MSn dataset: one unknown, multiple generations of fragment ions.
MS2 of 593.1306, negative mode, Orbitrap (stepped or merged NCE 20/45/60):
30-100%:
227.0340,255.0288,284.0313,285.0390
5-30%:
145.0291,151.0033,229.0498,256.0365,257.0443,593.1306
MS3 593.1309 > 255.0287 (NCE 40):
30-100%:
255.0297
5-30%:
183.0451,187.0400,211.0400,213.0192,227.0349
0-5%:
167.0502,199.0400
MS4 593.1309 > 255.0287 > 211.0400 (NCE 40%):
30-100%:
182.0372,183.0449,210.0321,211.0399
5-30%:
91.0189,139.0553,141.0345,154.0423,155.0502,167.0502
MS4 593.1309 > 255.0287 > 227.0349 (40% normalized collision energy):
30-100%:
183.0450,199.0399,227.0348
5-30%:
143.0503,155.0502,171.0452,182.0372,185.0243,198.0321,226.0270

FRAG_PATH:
C30H25O13- -(C16H18O8)-> C14H7O5- -(CO2)-> C13H7O3-
C30H25O13- -(C16H18O8)-> C14H7O5- -(CO)-> C13H7O4-
{"adduct": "[M-H]-", "formula": "C30H26O13", "class": "Flavonoid glycosides", "np_class": "Shikimates and Phenylpropanoids > Flavonoids > Flavonols", "name": "Tiliroside", "smiles": "O=C(C=Cc1ccc(O)cc1)OCC1OC(Oc2c(-c3ccc(O)cc3)oc3cc(O)cc(O)c3c2=O)C(O)C(O)C1O"}
